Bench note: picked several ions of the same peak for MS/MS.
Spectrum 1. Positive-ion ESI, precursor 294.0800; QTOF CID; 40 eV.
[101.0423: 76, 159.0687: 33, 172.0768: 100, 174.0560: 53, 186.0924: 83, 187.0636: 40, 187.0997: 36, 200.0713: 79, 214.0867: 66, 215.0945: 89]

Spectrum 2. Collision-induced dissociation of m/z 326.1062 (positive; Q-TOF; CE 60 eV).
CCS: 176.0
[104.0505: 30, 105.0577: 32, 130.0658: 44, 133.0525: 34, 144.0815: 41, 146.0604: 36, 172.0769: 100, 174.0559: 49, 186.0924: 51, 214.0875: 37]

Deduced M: 325.0989 from 294.0800 as [M+H-CH3OH]+, 325.0989 from 326.1062 as [M+H]+.
FORMULA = C15H19NO5S
FRAGMENTS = from the [M+H]+ precursor, 214.0875 C13H12NO2+, 186.0924 C12H12NO+, 174.0559 C10H8NO2+, 172.0769 C11H10NO+, 146.0604 C9H8NO+
SMILES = COC(C(=O)N1CCOc2ccc(S(C)(=O)=O)cc21)C1CC1
